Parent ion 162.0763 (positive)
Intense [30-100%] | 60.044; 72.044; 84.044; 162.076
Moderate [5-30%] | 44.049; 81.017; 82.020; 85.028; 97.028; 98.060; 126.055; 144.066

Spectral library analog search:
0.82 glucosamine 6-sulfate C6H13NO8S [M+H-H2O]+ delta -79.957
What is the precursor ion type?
[M+H-H2O]+
Which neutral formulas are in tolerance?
C6H13NO5 (+1.2 ppm), C7H17NS2 (-3.6 ppm)
Deduce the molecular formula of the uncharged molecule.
C6H13NO5
Fragmentation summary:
84.044 C4H6NO+, 72.044 C3H6NO+, 60.044 C2H6NO+
What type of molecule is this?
Organooxygen compounds / Carbohydrates and carbohydrate conjugates
Canonical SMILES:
NC(C=O)C(O)C(O)C(O)CO
In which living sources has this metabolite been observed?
Escherichia coli
Instrument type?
Orbitrap ID-X
CE:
NCE 20%
